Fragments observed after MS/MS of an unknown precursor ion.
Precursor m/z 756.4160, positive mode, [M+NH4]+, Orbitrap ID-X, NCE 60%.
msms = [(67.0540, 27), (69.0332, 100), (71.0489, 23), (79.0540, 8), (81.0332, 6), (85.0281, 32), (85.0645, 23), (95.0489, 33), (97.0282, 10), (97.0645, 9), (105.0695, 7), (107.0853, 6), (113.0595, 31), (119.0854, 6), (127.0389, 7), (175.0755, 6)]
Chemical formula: C38H58O14. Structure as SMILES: COC1CC(OC2CCC3(C)C(CCC4C3CCC3(C)C(C5=CC(=O)OC5)C(OC(C)=O)CC43O)C2)OC(C)C1OC1OC(CO)C(O)C(O)C1O. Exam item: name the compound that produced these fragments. Urechitoxin.
